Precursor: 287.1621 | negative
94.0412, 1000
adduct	[M-H]-
formula	C14H20N6O
fragments	94.0412 C4H4N3-
groups	urea, pyrazole
smiles	CCc1nn(C)c(CC)c1CNC(=O)Nc1cccnn1
instrument	Bruker timsTOF Pro 2
collision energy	40 eV
ccs	174.6
